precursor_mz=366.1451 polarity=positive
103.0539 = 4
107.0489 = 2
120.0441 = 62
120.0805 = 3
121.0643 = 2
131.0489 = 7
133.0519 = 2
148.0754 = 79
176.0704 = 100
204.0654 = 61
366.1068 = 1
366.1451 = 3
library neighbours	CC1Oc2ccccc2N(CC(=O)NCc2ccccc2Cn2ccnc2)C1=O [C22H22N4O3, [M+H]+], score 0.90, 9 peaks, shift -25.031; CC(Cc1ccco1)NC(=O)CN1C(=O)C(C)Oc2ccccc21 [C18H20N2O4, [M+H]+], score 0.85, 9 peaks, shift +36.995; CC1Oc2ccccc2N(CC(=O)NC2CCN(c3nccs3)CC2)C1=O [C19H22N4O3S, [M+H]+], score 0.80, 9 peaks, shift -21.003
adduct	[M+H]+
formula	C20H19N3O4
name	4-{[3-(2-ETHOXYPHENYL)-1,2,4-OXADIAZOL-5-YL]METHYL}-2-METHYL-3,4-DIHYDRO-2H-1,4-BENZOXAZIN-3-ONE
smiles	CCOc1ccccc1-c1noc(CN2C(=O)C(C)Oc3ccccc32)n1
instrument	Orbitrap ID-X
collision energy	merged NCE 15/20/60
